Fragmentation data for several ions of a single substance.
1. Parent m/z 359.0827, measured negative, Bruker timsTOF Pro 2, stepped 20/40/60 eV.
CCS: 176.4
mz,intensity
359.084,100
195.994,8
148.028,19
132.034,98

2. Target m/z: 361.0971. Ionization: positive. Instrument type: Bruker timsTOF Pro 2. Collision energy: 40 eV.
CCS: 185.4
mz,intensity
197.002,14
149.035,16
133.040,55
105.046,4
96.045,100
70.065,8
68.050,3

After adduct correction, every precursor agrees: 360.0900 from 359.0827 as [M-H]-, 360.0898 from 361.0971 as [M+H]+.
Which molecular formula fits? C16H16N4O4S
MS2 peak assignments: from the [M-H]- precursor, 195.994 C7H4N2O3S-, 132.034 C7H4N2O-
Structure, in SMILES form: O=c1[nH]c2ccc(S(=O)(=O)N3CCC(Oc4cccnc4)C3)cc2[nH]1
Record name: 5-{[3-(pyridin-3-yloxy)pyrrolidin-1-yl]sulfonyl}-2,3-dihydro-1H-1,3-benzodiazol-2-one
